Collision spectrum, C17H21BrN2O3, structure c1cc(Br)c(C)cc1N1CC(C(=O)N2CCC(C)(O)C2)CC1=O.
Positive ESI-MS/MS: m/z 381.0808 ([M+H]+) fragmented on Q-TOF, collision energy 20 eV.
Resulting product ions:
<5%	156.101 166.088 363.069
5-30%	84.081
>30%	184.098 197.991 381.081
